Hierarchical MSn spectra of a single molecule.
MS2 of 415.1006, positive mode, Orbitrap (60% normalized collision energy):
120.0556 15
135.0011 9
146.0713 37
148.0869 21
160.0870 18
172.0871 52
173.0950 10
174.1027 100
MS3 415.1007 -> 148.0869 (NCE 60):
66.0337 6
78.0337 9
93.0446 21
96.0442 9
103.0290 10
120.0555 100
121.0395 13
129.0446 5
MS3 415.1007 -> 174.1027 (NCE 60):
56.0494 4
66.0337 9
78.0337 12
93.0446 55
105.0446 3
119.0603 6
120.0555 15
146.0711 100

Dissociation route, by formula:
C18H19N6O2S2+ -(C10H9N3O2S2)-> C8H10N3+
C18H19N6O2S2+ -(C8H7N3O2S2)-> C10H12N3+
Selected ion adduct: [M+H]+
Suggest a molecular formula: C18H18N6O2S2
Molecular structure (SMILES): CCn1c(C2CCN(S(=O)(=O)c3cccc4nsnc34)C2)nc2cccnc21
Q: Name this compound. 4-[(3-{3-ETHYL-3H-IMIDAZO[4,5-B]PYRIDIN-2-YL}PYRROLIDIN-1-YL)SULFONYL]-2,1,3-BENZOTHIADIAZOLE
